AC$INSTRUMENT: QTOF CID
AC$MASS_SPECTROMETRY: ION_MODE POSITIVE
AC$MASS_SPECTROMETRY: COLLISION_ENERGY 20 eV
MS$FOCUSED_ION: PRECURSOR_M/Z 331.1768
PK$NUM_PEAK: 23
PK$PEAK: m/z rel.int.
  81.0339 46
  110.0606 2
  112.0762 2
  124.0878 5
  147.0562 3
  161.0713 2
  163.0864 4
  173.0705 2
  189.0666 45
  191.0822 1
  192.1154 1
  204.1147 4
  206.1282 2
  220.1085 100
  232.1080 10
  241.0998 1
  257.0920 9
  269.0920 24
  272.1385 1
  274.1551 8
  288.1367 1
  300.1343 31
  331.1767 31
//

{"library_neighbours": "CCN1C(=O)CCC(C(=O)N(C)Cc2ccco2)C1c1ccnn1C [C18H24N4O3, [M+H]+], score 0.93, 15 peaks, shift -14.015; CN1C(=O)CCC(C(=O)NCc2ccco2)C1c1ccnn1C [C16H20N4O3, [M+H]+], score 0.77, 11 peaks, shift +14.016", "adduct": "[M+H]+", "neutral_mass": "330.1692", "formula": "C17H22N4O3", "precursor_ion": "C17H23N4O3+", "smiles": "CN(Cc1ccco1)C(=O)C1CCC(=O)N(C)C1c1ccnn1C"}
